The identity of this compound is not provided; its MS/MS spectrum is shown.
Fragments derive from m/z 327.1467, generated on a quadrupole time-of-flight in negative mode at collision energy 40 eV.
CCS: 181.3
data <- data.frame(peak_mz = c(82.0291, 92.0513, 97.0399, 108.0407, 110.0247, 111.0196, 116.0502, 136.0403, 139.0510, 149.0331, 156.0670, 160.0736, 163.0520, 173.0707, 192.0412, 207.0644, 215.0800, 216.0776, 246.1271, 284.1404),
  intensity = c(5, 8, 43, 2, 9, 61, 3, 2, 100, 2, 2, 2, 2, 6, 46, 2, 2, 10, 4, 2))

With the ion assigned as [M-H]-, the free molecule has mass 327.1467 + 1.0073 = 328.1540.
My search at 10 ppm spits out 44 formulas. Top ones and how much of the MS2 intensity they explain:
C10H20N10OS -0.8 ppm, 99%
C17H20N4O3 +1.3 ppm, 99%
C15H25N2O4P -3.7 ppm, 99%
Tie-break: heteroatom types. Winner C17H20N4O3 (+1.3 ppm, RDBE 10); runner-up C10H20N10OS needs more element kinds.
Fragment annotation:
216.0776 C11H10N3O2-, loss of C6H9NO
192.0412 C8H6N3O3-, loss of C9H13N
173.0707 C10H9N2O-, loss of C7H10N2O2
139.0510 C6H7N2O2-, loss of C11H12N2O
111.0196 C4H3N2O2-, loss of C13H16N2O
110.0247 C5H4NO2-, loss of C12H15N3O
97.0399 C4H5N2O-, loss of C13H14N2O2
92.0513 C6H6N-, loss of C11H13N3O3
82.0291 C4H4NO-, loss of C13H15N3O2
Assign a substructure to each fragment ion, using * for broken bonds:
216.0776 *NC(=O)N(*)C1CCN(c2ccccc2)C1=O
173.0707 *N(*)C1CCN(c2ccccc2)C1=O
111.0196 *C(=O)Nc1cc(*)no1
97.0399 *Nc1cc(C)no1
Annotation: CCN(C(=O)Nc1cc(C)no1)C1CCN(c2ccccc2)C1=O, C17H20N4O3
